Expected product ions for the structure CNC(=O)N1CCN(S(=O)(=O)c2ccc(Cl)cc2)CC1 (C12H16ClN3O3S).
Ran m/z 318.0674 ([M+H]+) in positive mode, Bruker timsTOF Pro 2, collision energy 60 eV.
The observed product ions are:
# INTENSE
85.076, 111.000
# MODERATE
75.023
# FAINT
68.050, 74.015
